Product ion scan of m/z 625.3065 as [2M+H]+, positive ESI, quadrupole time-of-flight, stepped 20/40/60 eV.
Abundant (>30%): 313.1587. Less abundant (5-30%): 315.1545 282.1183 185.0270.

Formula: C15H24N2O3S. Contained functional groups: methoxy, secondary amine, sulfonamide, benzene ring, piperidine. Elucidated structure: CNCC1CCCN(S(=O)(=O)c2cc(C)ccc2OC)C1.
